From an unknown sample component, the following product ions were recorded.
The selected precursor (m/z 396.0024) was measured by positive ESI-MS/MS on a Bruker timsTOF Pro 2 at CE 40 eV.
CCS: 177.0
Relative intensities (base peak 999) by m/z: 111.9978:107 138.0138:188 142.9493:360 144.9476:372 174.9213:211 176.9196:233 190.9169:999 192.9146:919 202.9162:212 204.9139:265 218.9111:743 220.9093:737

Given [M+H]+, one obtains M = 396.0024 - 1.0073 = 394.9951 Da.
Allowing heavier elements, C15H14BrN3O3S fits at +3.0 ppm (RDBE 10).
Major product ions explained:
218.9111 C6H4BrO2S+, loss of C9H11N3O
202.9162 C6H4BrOS+, loss of C9H11N3O2
190.9169 C5H4BrOS+, loss of C10H11N3O2
174.9213 C5H4BrS+, loss of C10H11N3O3
142.9493 C5H4Br+, loss of C10H11N3O3S
138.0138 C5H4N3S+, loss of C10H11BrO3
Bond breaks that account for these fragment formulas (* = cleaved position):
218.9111 *c1ccc(Br)cc1S(*)(=O)=O
Verdict: CCOc1ccc(Br)cc1S(=O)(=O)n1nnc2cc(C)ccc21 (formula C15H14BrN3O3S).
